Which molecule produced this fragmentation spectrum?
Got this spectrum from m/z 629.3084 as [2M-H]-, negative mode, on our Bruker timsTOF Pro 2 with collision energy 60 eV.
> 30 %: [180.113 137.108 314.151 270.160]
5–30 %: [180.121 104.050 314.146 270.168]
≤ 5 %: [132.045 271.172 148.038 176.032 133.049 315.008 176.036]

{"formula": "C17H21N3O3", "smiles": "Cn1nc(C(C)(C)C)cc1C(=O)NCc1cccc(C(=O)O)c1"}
